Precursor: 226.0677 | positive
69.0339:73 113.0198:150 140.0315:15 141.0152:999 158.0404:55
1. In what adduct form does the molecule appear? [M+H-CH3OH]+
2. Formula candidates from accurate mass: C12H13F2NO3 (+1.1 ppm), C6H14F2N5O2P (+5.1 ppm), C12H16FNO2S (-7.5 ppm), C10H10F3N5 (-8.5 ppm), C6H16ClN5O4 (-9.5 ppm); 18 CHNOPSFCl formulas within 10 ppm
3. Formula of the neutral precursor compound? C12H13F2NO3
4. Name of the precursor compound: methyl 3-[(2,6-difluorophenyl)formamido]butanoate
5. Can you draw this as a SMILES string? COC(=O)CC(C)NC(=O)c1c(F)cccc1F
6. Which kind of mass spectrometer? Bruker timsTOF Pro 2
7. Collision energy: 40 eV
8. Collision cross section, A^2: 150.4
